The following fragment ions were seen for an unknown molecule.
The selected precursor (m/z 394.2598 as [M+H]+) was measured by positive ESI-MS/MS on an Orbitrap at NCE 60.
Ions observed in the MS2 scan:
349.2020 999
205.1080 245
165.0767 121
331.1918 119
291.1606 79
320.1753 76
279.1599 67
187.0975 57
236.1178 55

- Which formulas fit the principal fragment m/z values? 349.2020 C21H25N4O+; 331.1918 C21H23N4+; 320.1753 C20H22N3O+; 291.1606 C18H19N4+; 279.1599 C17H19N4+; 205.1080 C10H13N4O+; 187.0975 C10H11N4+; 165.0767 C7H9N4O+
- Formula: C23H31N5O
- IHD? 11
- Report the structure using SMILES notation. n1cnc(N2CCC(=Cc3ccccc3)CC2)cc1N1CC(O)CC1CN(C)C
